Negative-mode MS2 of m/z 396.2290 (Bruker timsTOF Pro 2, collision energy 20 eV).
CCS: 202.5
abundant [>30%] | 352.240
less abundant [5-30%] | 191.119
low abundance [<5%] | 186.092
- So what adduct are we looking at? [M-H]-
- What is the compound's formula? C23H31N3O3
- Composition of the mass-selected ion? C23H30N3O3-
- Annotated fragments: 352.240 C22H30N3O-, 191.119 C11H15N2O-
- Which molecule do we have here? 1-{2-[3,5-dimethyl-1-(2-methylpropyl)-1H-pyrazol-4-yl]acetyl}-4-phenylpiperidine-4-carboxylic acid
- Report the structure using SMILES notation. Cc1nn(CC(C)C)c(C)c1CC(=O)N1CCC(C(=O)O)(c2ccccc2)CC1
